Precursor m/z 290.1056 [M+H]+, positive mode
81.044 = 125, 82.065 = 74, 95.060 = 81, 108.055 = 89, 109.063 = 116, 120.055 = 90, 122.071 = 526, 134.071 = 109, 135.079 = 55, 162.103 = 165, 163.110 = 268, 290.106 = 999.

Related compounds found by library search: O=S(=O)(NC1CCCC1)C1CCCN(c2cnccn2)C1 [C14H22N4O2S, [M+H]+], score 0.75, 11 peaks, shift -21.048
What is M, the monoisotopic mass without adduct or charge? 289.0982
Candidate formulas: C15H16ClN3O (+0.5 ppm), C12H17ClFN3O2 (-3.5 ppm), C13H20FNOS2 (+4.5 ppm), C10H16ClF4N3 (+5.0 ppm); 16 CHNOPSFCl formulas within 5 ppm
Formula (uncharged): C15H16ClN3O
Which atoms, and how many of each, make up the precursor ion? C15H17ClN3O+
What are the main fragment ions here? 163.110 C9H13N3+; 162.103 C9H12N3+; 122.071 C6H8N3+
From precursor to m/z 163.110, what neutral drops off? C6H4ClO
Groups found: benzene ring, piperidine, aryl chloride
Which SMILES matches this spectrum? N1(c2cnccn2)CCC(Oc2ccccc2Cl)CC1
MS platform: Orbitrap ID-X
Energy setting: NCE 20/45/60 merged
